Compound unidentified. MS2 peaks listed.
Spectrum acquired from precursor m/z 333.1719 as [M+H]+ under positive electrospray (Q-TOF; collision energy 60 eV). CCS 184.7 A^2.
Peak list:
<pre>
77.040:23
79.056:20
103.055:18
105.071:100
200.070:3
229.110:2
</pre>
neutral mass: 332.1637
formula: C20H20N4O
rdbe: 13
groups: benzene ring; pyrimidine
smiles: CCCc1nc2c3ccccc3n(Cc3ccc(C)cc3)c(=O)n2n1
